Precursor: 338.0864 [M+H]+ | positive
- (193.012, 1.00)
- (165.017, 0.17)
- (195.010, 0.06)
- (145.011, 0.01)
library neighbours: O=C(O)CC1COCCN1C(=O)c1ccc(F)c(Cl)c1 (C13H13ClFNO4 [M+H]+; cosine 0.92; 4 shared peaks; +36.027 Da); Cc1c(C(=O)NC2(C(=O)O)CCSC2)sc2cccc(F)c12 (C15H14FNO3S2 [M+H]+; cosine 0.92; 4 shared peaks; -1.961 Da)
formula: C16H16FNO4S
precursor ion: C16H17FNO4S+
smiles: Cc1c(C(=O)N2CCOC(CC(=O)O)C2)sc2ccc(F)cc12
instrument: Bruker timsTOF Pro 2
collision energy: 40 eV
ccs: 173.5
